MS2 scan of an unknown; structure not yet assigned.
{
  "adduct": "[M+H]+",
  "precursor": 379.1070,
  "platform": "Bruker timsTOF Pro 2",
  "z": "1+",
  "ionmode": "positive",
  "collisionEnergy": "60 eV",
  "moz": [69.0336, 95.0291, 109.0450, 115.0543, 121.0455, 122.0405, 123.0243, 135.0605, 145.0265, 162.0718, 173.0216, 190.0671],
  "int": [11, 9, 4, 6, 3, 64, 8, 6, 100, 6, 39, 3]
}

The [M+H]+ assignment implies a neutral mass of 379.1070 - 1.0073 = 378.0997 Da.
Taking C19H14F4N2O2 from the 155 candidates at 10 ppm (+1.5 ppm error, RDBE 12).
Assign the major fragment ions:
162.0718 C10H9FN+, loss of C9H6F3NO2
145.0265 C7H4F3+, loss of C12H11FN2O2
109.0450 C7H6F+, loss of C12H9F3N2O2; fluorobenzyl
95.0291 C6H4F+, loss of C13H11F3N2O2
On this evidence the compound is N-{2-[2-(4-fluorophenyl)-1,3-oxazol-4-yl]ethyl}-4-(trifluoromethyl)benzamide (C19H14F4N2O2), SMILES O=C(NCCc1coc(-c2ccc(F)cc2)n1)c1ccc(C(F)(F)F)cc1.
